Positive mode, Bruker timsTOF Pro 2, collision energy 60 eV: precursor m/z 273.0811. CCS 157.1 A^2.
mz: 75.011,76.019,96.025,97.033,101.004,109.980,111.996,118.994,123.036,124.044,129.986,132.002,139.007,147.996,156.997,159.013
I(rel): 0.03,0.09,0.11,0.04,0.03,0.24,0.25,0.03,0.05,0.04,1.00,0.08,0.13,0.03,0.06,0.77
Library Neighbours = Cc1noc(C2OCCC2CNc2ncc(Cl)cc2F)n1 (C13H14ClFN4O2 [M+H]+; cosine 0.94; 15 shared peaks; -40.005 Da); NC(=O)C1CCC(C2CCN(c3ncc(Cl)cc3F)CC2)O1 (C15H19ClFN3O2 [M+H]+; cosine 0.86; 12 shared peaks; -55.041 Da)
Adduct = [M+H]+
Neutral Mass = 272.0728
Formula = C12H14ClFN2O2
Fragments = 159.013 C6H5ClFN2+, 156.997 C6H3ClFN2+, 132.002 C5H4ClFN+, 129.986 C5H2ClFN+, 96.025 C5H3FN+
Smiles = CC1(C(=O)O)CCN(c2ncc(Cl)cc2F)CC1
